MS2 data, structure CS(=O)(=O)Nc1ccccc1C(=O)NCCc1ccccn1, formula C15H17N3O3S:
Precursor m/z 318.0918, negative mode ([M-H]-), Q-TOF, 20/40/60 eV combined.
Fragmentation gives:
# Dominant [over 30%]
117.046 [C7H5N2-]; 135.057 [C7H7N2O-]; 318.092 [C15H16N3O3S-]
# Intermediate [5 to 30%]
92.051 [C6H6N-]; 213.034 [C8H9N2O3S-]; 240.115 [C14H14N3O-]
# Minor [up to 5%]
145.041 [C8H5N2O-]
